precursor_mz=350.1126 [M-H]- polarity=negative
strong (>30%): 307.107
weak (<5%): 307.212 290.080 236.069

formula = C17H16F3N3O2
fragments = 307.107 C16H14F3N2O-; 236.069 C13H9F3N-
smiles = O=C(CCNC(N)=O)Nc1ccc(-c2ccccc2)c(C(F)(F)F)c1
name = 3-(carbamoylamino)-N-[2-(trifluoromethyl)-[1,1'-biphenyl]-4-yl]propanamide
instrument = Bruker timsTOF Pro 2
collision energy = 20 eV
ccs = 182.9
